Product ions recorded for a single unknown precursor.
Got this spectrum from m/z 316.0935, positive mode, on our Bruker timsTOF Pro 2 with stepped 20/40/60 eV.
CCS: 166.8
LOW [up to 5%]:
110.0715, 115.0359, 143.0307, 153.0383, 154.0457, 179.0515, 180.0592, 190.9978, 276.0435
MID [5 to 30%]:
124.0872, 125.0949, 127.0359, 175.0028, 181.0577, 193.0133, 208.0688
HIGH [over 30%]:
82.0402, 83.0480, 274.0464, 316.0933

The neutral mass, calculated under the [M+H]+ assumption, is 316.0935 - 1.0073 = 315.0862 Da.
Elemental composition C13H15F2N3O2S (+2.9 ppm, RDBE 7), picked from 52 formulas within 10 ppm.
What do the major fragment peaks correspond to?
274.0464 C10H10F2N3O2S+, loss of propene (C3H6)
193.0133 C7H7F2O2S+, loss of C6H9N3
175.0028 C7H5F2OS+, loss of C6H11N3O
127.0359 C7H5F2+, loss of C6H11N3O2S
124.0872 C6H10N3+, loss of C7H6F2O2S
110.0715 C5H8N3+, loss of C8H8F2O2S
82.0402 C3H4N3+, loss of C10H12F2O2S
Bond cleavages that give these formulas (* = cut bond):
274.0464 *n1ccc(NS(=O)(=O)c2cc(C)c(F)cc2F)n1
193.0133 *S(=O)(=O)c1cc(C)c(F)cc1F
127.0359 *c1cc(C)c(F)cc1F
124.0872 *Nc1ccn(C(C)C)n1
Correct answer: Cc1cc(S(=O)(=O)Nc2ccn(C(C)C)n2)c(F)cc1F with formula C13H15F2N3O2S
